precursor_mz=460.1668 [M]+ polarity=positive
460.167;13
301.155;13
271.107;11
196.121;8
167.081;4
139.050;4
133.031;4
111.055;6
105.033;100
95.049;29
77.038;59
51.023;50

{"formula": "C23H28N2O6S", "rdbe": "11", "groups": "amide, sulfone, benzene ring", "smiles": "N(C(=O)c1ccccc1)c1cc(OCC)c(NC(=O)CC2CCS(=O)(=O)C2)cc1OCC", "instrument": "Orbitrap ID-X, MSn scans merged into one pseudo-MS2", "collision_energy": "NCE 20/30/40/60 merged"}
